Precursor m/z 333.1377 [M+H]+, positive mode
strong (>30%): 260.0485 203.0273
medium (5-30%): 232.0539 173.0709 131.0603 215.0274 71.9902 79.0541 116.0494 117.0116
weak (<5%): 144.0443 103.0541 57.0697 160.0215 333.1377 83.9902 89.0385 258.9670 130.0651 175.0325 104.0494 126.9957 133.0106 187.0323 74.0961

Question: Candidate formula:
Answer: C16H20N4O2S
Question: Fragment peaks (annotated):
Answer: 260.0485 C12H10N3O2S+, 232.0539 C11H10N3OS+, 215.0274 C11H7N2OS+, 203.0273 C10H7N2OS+, 173.0709 C10H9N2O+
Question: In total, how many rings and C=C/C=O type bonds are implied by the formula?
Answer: 9
Question: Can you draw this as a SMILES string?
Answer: CC(C)(C)NC(=O)CSc1nc(=O)c(-c2ccccc2)c(N)[nH]1
Question: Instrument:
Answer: Orbitrap ID-X, MSn scans merged into one pseudo-MS2
Question: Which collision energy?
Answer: merged NCE 20/30/40/60
